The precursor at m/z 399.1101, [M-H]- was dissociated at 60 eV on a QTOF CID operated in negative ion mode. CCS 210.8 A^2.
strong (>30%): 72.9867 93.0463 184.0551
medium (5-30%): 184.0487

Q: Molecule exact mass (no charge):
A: 400.1181
Q: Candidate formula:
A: C17H19F3N4O2S
Q: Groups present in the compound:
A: urea, benzene ring, trifluoromethyl
Q: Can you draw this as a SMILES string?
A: CC(NC(=O)Nc1nnc(C2CCOCC2)s1)c1cccc(C(F)(F)F)c1
